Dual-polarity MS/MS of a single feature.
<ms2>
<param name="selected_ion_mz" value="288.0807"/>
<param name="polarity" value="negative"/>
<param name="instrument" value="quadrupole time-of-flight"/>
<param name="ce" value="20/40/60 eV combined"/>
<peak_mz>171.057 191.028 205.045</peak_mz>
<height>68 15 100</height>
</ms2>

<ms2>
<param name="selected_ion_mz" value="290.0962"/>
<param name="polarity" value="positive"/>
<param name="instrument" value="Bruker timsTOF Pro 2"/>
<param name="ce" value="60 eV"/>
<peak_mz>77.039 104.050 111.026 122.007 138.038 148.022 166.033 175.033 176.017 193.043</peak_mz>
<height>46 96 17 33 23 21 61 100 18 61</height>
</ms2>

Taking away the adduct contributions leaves 289.0880 from 288.0807 as [M-H]-, 289.0889 from 290.0962 as [M+H]+.
FORMULA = C14H15N3O2S
FRAGMENTS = from the [M-H]- precursor, 205.045 C10H9N2OS-; 191.028 C9H7N2OS-
SMILES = C=CCNC(=O)COc1ncnc2sc3c(c12)CCC3
